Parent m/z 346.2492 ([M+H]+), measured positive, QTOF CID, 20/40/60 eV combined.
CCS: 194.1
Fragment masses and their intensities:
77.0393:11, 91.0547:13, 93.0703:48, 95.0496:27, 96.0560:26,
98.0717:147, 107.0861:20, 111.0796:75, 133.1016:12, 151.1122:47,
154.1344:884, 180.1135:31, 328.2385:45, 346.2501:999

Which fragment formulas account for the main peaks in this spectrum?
154.1344 C8H16N3+; 151.1122 C10H15O+; 111.0796 C7H11O+; 98.0717 C4H8N3+; 93.0703 C7H9+
Q: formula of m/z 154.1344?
C8H16N3+
Lost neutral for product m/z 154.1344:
C12H16O2
So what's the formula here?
C20H31N3O2
Give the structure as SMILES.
CC(C)Cc1cc(NC(=O)CC23CC4CC(CC(O)(C4)C2)C3)n(C)n1
